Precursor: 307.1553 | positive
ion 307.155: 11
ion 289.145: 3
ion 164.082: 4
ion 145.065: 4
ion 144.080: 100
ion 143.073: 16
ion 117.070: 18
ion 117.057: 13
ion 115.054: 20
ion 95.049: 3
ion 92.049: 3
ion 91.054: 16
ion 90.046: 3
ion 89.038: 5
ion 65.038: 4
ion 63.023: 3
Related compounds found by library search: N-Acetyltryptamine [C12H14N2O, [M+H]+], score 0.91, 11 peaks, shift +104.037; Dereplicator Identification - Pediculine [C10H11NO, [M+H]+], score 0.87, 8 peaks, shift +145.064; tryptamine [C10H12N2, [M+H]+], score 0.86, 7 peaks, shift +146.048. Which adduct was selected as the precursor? [M+H]+. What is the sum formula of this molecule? C18H18N4O. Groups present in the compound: amide, benzene ring, indole, pyrimidine. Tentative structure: O=C(NCCc1c[nH]c2ccccc12)c1cc(C2CC2)ncn1. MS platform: Orbitrap ID-X, MSn scans merged into one pseudo-MS2. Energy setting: merged NCE 20/30/40/60.
